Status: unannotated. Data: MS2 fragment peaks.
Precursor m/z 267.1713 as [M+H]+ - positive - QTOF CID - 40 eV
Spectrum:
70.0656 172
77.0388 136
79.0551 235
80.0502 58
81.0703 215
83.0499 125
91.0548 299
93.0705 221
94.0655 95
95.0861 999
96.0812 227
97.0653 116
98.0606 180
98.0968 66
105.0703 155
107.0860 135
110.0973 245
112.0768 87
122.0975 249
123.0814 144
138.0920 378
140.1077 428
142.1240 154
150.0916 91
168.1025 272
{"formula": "C14H22N2O3", "smiles": "O=C(NC1C2COCC21)N1CCC(C2CCOC2)C1"}
